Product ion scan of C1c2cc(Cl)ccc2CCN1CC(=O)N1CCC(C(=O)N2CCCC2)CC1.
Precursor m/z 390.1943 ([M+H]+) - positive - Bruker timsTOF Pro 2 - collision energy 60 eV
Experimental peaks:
Strong (> 30 %): 180.0580
Medium (5–30 %): 144.0818	151.0319	115.0551	145.0893	139.0316	116.0628	153.0474	178.0429	117.0705
